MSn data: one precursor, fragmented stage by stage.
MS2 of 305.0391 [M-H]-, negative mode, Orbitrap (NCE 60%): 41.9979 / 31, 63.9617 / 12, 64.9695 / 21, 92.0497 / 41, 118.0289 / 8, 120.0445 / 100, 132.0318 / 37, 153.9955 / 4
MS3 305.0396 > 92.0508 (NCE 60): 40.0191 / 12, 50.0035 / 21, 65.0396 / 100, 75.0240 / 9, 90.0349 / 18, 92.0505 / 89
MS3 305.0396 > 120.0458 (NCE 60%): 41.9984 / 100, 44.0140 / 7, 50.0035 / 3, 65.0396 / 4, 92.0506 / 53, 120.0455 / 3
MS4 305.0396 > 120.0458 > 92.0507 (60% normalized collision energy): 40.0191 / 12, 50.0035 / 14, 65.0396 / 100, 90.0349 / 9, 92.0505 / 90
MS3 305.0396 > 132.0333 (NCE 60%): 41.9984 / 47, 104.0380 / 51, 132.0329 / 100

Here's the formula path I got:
C14H10FN2O3S- -(C8H4FNO3S)-> C6H6N-
C14H10FN2O3S- -(C7H4FNO2S)-> C7H6NO- -(CO)-> C6H6N-
C14H10FN2O3S- -(C7H6FO2S)-> C7H4N2O-
FORMULA	C14H11FN2O3S
NAME	2-[(4-fluorophenyl)methyl]-3,4-dihydro-2H-1lambda6,2,4-benzothiadiazine-1,1,3-trione
SMILES	c1(CN2C(=O)Nc3ccccc3S2(=O)=O)ccc(F)cc1
